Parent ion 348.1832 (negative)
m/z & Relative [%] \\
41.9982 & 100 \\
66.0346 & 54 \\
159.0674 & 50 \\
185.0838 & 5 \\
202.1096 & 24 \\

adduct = [M-H]-
candidate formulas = C20H23N5O (+0.6 ppm), C20H31NS2 (+2.0 ppm), C12H27N7O3S (+2.5 ppm), C17H24FN5O2 (-2.7 ppm), C18H28N3O2P (-4.1 ppm); 14 CHNOPSFCl formulas within 5 ppm
formula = C20H23N5O
smiles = CCC(C(=O)NCCNc1ccc(-n2cccc2)nn1)c1ccccc1
instrument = Orbitrap ID-X
collision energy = NCE 60%
